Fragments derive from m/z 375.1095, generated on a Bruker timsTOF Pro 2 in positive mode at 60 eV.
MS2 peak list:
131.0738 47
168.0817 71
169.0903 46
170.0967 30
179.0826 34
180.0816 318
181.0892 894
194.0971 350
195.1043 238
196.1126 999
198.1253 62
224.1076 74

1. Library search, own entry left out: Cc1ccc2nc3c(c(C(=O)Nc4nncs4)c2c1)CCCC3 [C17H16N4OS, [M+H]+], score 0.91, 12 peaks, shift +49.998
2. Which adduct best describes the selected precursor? [M+H]+
3. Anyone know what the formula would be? C18H16F2N4OS
4. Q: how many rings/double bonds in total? 12
5. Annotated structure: Cc1ccc2nc3c(c(C(=O)Nc4nnc(C(F)F)s4)c2c1)CCCC3
6. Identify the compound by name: N-[5-(difluoromethyl)-1,3,4-thiadiazol-2-yl]-7-methyl-1,2,3,4-tetrahydroacridine-9-carboxamide
